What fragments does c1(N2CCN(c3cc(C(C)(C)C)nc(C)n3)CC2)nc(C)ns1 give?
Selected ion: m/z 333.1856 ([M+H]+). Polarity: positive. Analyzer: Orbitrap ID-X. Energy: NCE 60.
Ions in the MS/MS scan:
- LARGE: 127.0324 168.0591 177.1261 192.1495 260.1870
- MEDIUM: 176.1184 317.1537 333.1855
